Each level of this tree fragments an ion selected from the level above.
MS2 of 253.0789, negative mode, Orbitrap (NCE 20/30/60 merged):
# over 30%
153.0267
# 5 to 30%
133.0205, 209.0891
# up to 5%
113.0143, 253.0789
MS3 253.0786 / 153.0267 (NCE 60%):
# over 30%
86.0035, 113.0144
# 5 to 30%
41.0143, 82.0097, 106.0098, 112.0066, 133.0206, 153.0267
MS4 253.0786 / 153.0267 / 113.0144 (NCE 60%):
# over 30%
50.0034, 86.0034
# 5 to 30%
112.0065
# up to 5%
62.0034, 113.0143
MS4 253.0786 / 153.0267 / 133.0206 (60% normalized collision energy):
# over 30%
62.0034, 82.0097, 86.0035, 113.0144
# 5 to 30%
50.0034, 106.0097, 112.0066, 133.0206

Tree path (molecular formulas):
C12H11F2N2O2-, minus C5H8O2 gives C7H3F2N2-, minus F2H2 gives C7HN2-
C12H11F2N2O2-, minus C5H8O2 gives C7H3F2N2-, minus FH gives C7H2FN2-
What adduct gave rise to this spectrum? [M-H]-. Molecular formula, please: C12H12F2N2O2. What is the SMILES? CC(C)C(C(=O)O)n1cnc2cc(F)c(F)cc21.
